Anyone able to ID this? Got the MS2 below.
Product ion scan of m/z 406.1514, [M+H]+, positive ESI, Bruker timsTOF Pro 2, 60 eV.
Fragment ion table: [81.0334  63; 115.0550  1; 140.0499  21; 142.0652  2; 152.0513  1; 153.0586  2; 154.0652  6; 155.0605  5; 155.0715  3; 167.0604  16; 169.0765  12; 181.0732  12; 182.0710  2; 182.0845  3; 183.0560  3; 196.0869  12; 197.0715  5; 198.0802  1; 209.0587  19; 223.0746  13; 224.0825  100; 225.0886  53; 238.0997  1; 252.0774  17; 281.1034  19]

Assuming [M+H]+, subtracting the adduct gives 406.1514 - 1.0073 = 405.1441 Da for the neutral.
Candidate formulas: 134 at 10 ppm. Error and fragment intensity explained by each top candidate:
C21H19N5O4 +1.0 ppm, 100%
C19H21F2N5OS +1.6 ppm, 100%
C18H20FN5O5 -1.8 ppm, 100%
C21H27NO3S2 +2.2 ppm, 98%
Parsimony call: C21H19N5O4 (+1.0 ppm, RDBE 15) beats C18H20FN5O5, which covers the fragments equally but needs more heteroatom kinds.
Assigned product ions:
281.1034 C15H13N4O2+, loss of C6H7NO2
252.0774 C14H10N3O2+, loss of C7H10N2O2
224.0825 C13H10N3O+, loss of C8H10N2O3
196.0869 C12H10N3+, loss of C9H10N2O4
81.0334 C5H5O+, loss of C16H15N5O3
Matched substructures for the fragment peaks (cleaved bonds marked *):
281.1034 *CNC(=O)c1cccc(-c2cnc3[nH]c(=O)n(C)c3c2)c1
252.0774 *C(=O)c1cccc(-c2cnc3[nH]c(=O)n(C)c3c2)c1
224.0825 *c1cccc(-c2cnc3[nH]c(=O)n(C)c3c2)c1
81.0334 *Cc1ccco1
Structure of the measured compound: N-[(furan-2-yl)methyl]-2-[(3-{1-methyl-2-oxo-1H,2H,3H-imidazo[4,5-b]pyridin-6-yl}phenyl)formamido]acetamide, C21H19N5O4, Cn1c(=O)[nH]c2ncc(-c3cccc(C(=O)NCC(=O)NCc4ccco4)c3)cc21.
